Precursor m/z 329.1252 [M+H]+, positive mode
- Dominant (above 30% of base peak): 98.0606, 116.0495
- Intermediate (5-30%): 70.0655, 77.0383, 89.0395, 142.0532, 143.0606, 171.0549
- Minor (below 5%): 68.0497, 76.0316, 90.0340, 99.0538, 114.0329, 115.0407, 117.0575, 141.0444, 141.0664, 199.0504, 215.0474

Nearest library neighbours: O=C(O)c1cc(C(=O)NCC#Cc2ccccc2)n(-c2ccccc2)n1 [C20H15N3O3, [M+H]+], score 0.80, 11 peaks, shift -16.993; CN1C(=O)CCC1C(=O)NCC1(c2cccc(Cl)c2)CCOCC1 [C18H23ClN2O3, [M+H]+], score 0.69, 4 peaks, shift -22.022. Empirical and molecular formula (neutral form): C16H16N4O4. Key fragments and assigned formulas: 171.0549 C10H7N2O+, 142.0532 C9H6N2+, 98.0606 C5H8NO+, 77.0383 C6H5+, 70.0655 C4H8N+. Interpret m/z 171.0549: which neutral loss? C6H10N2O3. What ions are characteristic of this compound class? 77.0383 = phenyl; 70.0655 = pyrrolinium (proline/pyrrolidine immonium). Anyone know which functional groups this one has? carboxylic acid, amide, lactam, benzene ring, pyrazole. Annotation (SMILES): CN1CC(NC(=O)c2cc(C(=O)O)nn2-c2ccccc2)CC1=O. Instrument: Bruker timsTOF Pro 2. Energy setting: 60 eV. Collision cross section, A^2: 184.1.
